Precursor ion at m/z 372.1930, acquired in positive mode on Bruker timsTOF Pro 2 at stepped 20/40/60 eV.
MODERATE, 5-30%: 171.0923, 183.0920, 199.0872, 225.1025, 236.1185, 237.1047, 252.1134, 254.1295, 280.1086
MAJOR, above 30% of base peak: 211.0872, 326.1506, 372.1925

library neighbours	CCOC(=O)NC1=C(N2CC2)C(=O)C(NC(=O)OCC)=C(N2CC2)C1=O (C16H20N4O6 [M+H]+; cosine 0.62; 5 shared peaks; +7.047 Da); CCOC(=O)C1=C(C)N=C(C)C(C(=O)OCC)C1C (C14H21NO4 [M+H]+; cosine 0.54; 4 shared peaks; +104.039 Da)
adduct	[M+H]+
formula	C20H25N3O4
precursor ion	C20H26N3O4+
fragments	326.1506 C18H20N3O3+; 280.1086 C16H14N3O2+; 211.0872 C13H11N2O+
name	ethyl 2-[4-(ethoxycarbonyl)piperazin-1-yl]-4-methylquinoline-3-carboxylate
smiles	CCOC(=O)c1c(N2CCN(C(=O)OCC)CC2)nc2ccccc2c1C
